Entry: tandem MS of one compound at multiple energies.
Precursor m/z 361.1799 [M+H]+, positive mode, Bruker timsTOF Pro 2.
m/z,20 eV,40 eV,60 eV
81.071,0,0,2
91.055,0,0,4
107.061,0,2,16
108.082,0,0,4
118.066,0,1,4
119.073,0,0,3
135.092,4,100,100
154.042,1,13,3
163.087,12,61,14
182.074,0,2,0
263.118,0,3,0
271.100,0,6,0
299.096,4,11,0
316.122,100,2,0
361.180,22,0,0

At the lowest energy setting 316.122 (C17H19ClN3O+) is the base peak; at the highest, 135.092 (C8H11N2+) is.
Top-ranked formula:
C19H25ClN4O
Connectivity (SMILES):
CN(C)C(CNC(=O)Cc1n[nH]c2c1CCCC2)c1ccccc1Cl
